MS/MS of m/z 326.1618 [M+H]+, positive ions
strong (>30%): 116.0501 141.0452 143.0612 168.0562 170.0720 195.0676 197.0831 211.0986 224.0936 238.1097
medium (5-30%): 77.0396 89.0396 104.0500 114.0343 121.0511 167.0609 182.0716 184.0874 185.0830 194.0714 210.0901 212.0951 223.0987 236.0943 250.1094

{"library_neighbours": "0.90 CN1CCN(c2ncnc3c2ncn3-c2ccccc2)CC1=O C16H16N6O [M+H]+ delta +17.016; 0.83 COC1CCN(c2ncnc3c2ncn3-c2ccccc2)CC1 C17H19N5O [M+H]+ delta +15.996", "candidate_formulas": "C17H19N5O2 (+2.0 ppm), C9H24ClN9S (-5.7 ppm), C12H25FN3O4P (-6.6 ppm), C14H25F2NO3S (+6.8 ppm), C13H25ClFN3O3 (-7.1 ppm); 31 CHNOPSFCl formulas within 10 ppm", "formula": "C17H19N5O2", "fragments": "238.1097 C13H12N5+, 236.0943 C13H10N5+, 224.0936 C12H10N5+, 197.0831 C11H9N4+, 195.0676 C11H7N4+", "diagnostic_ions": "77.0396 = phenyl", "smiles": "COCC1CN(c2ncnc3c2ncn3-c2ccccc2)CCO1", "instrument": "Bruker timsTOF Pro 2", "collision_energy": "60 eV", "ccs": "175.9"}
